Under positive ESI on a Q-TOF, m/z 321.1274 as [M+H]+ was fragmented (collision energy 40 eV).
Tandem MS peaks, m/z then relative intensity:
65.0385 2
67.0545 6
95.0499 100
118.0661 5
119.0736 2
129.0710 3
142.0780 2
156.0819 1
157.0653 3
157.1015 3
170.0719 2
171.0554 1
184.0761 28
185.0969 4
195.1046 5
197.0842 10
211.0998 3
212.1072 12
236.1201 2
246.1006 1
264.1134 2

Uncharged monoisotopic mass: 320.1195
Parent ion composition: C16H21N2O3S+
Determine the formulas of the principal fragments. 212.1072 C14H14NO+, 197.0842 C13H11NO+, 184.0761 C12H10NO+, 95.0499 C6H7O+, 67.0545 C5H7+
What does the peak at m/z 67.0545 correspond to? C5H7+
The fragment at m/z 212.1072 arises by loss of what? C2H7NO2S
Formula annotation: C16H20N2O3S
What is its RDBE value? 8
Which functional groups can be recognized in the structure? amide; sulfonamide; benzene ring
Molecular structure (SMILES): CN(C)S(=O)(=O)c1ccc2c(c1)N(C(=O)C1=CCCC1)CC2
